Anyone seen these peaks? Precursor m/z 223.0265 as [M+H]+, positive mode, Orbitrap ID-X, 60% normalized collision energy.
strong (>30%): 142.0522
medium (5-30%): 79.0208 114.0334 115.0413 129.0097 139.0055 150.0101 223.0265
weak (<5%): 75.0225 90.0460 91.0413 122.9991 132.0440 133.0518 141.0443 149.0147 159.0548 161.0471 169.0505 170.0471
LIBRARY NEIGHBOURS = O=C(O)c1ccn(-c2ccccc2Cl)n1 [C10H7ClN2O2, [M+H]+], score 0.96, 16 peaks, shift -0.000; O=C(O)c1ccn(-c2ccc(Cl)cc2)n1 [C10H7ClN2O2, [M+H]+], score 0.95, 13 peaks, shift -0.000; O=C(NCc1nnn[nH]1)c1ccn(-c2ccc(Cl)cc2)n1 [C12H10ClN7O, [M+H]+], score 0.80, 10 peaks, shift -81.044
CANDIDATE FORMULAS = C8H3FN4O3 (+1.4 ppm), C10H7ClN2O2 (-1.7 ppm), C7H10O6S (-2.6 ppm), C8H11FO2S2 (+3.5 ppm), C5H4F2N4O4 (-3.8 ppm); 9 CHNOPSFCl formulas within 5 ppm
FORMULA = C10H7ClN2O2
PRECURSOR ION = C10H8ClN2O2+
FRAGMENTS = 142.0522 C9H6N2+, 141.0443 C9H5N2+, 75.0225 C6H3+
GROUPS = carboxylic acid; benzene ring; pyrazole; aryl chloride
SMILES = O=C(O)c1ccn(-c2cccc(Cl)c2)n1
